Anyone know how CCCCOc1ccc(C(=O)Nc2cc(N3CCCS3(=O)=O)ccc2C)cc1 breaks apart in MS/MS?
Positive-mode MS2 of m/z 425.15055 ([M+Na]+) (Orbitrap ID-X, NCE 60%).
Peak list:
ABUNDANT [above 30% of base peak]: 174.04874,121.02777 [C7H5O2+],107.04869 [C7H7O+],79.05386 [C6H7+]
